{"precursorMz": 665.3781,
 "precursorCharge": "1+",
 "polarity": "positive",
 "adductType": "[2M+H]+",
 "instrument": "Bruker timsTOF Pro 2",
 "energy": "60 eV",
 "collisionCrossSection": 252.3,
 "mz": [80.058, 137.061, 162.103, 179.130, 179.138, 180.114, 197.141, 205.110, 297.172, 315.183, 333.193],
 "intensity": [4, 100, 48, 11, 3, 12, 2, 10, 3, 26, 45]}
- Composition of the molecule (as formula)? C17H24N4O3
- Compound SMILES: C(=O)(NCC1CC(c2nncn2C)CC1O)c1ccoc1C(C)C
